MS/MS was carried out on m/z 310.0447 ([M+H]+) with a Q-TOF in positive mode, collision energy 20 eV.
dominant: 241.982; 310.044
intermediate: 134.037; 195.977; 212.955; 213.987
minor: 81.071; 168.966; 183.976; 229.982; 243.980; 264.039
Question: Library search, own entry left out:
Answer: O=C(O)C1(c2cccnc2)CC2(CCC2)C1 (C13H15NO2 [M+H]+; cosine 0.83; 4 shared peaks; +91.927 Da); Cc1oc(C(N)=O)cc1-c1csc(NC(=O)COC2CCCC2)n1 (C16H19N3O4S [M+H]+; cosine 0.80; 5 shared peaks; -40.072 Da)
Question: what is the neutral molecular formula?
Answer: C14H16BrNO2
Question: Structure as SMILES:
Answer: O=C(O)C(c1ccccc1Br)N1CCC2CC2C1
